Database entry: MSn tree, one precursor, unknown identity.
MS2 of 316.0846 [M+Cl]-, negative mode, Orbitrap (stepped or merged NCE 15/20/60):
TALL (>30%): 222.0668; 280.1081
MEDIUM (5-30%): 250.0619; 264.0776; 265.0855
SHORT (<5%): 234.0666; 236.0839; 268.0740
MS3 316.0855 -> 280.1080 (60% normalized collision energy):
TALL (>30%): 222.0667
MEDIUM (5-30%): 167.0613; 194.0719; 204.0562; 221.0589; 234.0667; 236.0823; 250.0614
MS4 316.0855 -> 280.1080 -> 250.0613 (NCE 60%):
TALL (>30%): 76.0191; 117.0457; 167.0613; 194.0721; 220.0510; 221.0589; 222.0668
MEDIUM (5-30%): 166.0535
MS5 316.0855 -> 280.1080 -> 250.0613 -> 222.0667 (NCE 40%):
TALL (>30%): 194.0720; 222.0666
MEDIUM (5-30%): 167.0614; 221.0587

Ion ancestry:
C16H15ClN3O2- -(ClH)-> C16H14N3O2- -(C2H6)-> C14H8N3O2- -(CO)-> C13H8N3O-
1. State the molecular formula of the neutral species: C16H15N3O2
2. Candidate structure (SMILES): COc1cc2ncnc(Nc3ccccc3)c2cc1OC
3. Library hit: 6,7-dimethoxy-N-phenylquinazolin-4-amine
